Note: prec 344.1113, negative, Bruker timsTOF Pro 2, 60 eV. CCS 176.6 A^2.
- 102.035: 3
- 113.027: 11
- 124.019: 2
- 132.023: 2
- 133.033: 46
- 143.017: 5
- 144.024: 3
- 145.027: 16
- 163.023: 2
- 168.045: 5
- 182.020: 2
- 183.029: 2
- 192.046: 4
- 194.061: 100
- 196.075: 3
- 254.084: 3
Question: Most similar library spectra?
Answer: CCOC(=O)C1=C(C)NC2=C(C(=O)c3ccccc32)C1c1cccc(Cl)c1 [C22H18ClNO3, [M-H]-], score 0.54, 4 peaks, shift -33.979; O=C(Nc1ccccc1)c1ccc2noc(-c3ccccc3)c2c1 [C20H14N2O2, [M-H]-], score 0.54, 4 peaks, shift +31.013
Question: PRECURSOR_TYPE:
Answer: [M-H]-
Question: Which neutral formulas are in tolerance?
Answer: C16H18F3NO4 (-0.6 ppm), C13H19N3O8 (+3.9 ppm), C22H16FNO2 (+6.0 ppm); 68 CHNOPSFCl formulas within 10 ppm
Question: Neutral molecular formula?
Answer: C16H18F3NO4
Question: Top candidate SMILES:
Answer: COC(=O)C(NC(=O)C1CCOCC1)c1ccccc1C(F)(F)F
Question: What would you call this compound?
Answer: methyl 2-[(oxan-4-yl)formamido]-2-[2-(trifluoromethyl)phenyl]acetate
